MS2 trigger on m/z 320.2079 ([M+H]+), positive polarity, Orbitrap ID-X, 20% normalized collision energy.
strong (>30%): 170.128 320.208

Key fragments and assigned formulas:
170.128 C8H16N3O+
Which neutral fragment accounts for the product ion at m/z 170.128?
C8H10N2O
Composition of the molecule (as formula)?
C16H25N5O2
Substructures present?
amide; urea; piperidine; pyrazole
Elucidated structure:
CC(C)n1ccc(CC(=O)N2CCCC(N3CCNC3=O)C2)n1
